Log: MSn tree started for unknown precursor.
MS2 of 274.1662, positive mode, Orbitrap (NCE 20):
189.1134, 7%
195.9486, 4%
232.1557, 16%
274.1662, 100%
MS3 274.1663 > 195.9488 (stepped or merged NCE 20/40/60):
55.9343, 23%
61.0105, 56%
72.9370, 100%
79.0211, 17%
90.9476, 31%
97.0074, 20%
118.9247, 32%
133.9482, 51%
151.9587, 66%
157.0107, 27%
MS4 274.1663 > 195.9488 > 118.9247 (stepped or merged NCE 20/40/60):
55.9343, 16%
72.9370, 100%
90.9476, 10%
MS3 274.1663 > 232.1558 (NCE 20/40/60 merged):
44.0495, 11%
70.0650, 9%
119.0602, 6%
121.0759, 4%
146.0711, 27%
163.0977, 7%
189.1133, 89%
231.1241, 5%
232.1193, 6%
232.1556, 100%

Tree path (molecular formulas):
C14H20N5O+ -(C2H2O)-> C12H18N5+
Anyone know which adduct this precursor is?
[M+H]+
Composition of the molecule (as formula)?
C14H19N5O
Give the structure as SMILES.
CC(=O)N1CCN(c2ncnc3[nH]c(C)c(C)c23)CC1
